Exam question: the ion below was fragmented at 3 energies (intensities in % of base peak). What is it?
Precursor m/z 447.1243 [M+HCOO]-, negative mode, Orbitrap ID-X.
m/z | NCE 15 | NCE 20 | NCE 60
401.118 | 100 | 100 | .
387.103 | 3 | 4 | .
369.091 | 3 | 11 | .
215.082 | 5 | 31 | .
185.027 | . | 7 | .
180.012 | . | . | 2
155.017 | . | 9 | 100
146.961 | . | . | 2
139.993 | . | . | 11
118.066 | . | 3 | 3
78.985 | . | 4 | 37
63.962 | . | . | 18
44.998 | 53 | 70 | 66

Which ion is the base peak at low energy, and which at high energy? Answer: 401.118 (C20H21N2O5S-) and 155.017 (C7H7O2S-), respectively.
Assign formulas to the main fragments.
401.118 C20H21N2O5S-, 369.091 C19H17N2O4S-, 215.082 C12H11N2O2-, 155.017 C7H7O2S-, 139.993 C6H4O2S-, 78.985 CH3O2S-, 63.962 O2S-
Provide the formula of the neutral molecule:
C20H22N2O5S
Annotation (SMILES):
COc1ccc(S(C)(=O)=O)cc1C(=O)NC1CCN(Cc2ccccc2)C1=O
